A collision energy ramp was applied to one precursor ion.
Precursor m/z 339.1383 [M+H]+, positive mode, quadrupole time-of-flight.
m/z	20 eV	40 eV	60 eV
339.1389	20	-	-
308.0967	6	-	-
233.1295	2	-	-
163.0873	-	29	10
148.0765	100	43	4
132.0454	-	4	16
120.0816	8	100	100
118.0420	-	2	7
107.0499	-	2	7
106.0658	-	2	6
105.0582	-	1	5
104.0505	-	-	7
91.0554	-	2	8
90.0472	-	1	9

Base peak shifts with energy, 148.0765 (C9H10NO+) first, then 120.0816 (C8H10N+) at the top of the ramp.
fragments: 163.0873 C9H11N2O+, 148.0765 C9H10NO+, 132.0454 C8H6NO+, 120.0816 C8H10N+
formula: C16H22N2O4S
smiles: CNC(=O)c1ccc(CNC(=O)C(C)(C)S(=O)(=O)C2CC2)cc1
